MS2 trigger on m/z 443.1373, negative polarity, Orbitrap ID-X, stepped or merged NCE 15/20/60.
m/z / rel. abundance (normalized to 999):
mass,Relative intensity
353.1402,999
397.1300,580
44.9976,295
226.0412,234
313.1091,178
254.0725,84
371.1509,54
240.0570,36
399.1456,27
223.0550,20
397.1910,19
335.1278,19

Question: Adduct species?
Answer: [M+HCOO]-
Question: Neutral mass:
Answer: 398.1390
Question: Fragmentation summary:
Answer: 397.1300 C20H18FN4O4-, 371.1509 C19H20FN4O3-, 353.1402 C19H18FN4O2-, 44.9976 CHO2-
Question: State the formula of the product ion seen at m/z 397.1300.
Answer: C20H18FN4O4-
Question: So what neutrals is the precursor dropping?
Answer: CH2O2 (formic acid from the adduct) to 397.1300
Question: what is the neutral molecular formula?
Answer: C20H19FN4O4
Question: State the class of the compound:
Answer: Quinolines and derivatives / Quinoline carboxylic acids
Question: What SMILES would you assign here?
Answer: c1(C(=O)O)cn(C2CC2)c2c(C#N)c(N3CC4NCCOC4C3)c(F)cc2c1=O
Question: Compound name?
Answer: Finafloxacin
